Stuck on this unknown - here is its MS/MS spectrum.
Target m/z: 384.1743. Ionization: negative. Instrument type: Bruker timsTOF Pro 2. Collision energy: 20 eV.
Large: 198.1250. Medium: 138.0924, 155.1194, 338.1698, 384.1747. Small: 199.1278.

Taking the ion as [M+HCOO]-, the neutral mass is 384.1743 - 44.9982 = 339.1761 Da.
32 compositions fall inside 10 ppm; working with C17H23F2N3O2 (+0.8 ppm; RDBE 7).
Explained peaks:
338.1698 C17H22F2N3O2-, loss of formic acid from the adduct (CH2O2)
198.1250 C9H16N3O2-, loss of C9H8F2O2
155.1194 C8H15N2O-, loss of C10H9F2NO3
138.0924 C8H12NO-, loss of C10H12F2N2O3
Possible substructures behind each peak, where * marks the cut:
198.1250 *NC(=O)NCCC(=O)NC1CCCC1
155.1194 *NCCC(=O)NC1CCCC1
138.0924 *CCC(=O)NC1CCCC1
The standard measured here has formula C17H23F2N3O2 and structure O=C(CCNC(=O)NCCc1cc(F)cc(F)c1)NC1CCCC1.
